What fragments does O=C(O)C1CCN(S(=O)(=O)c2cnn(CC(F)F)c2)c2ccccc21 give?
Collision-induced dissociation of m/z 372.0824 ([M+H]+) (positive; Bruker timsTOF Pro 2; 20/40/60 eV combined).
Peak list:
117.058 | 4 C8H7N+
130.065 | 16 C9H8N+
132.049 | 2
132.081 | 72 C9H10N+
177.079 | 100 C10H11NO2+
326.077 | 4 C14H14F2N3O2S+
Ion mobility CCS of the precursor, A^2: 184.7
